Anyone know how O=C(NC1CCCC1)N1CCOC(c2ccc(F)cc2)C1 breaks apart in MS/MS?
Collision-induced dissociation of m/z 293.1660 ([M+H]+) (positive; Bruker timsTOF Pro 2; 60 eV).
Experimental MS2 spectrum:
tall (> 30 %) | 91.055, 101.039 [C8H5+], 109.045 [C7H6F+], 121.045 [C8H6F+], 136.057 [C8H7FN+], 137.064 [C8H8FN+], 146.054 [C10H7F+], 148.056 [C9H7FN+]
medium (5–30 %) | 77.039, 103.055 [C8H7+], 118.066, 127.054 [C10H7+]
Ion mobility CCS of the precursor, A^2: 172.9
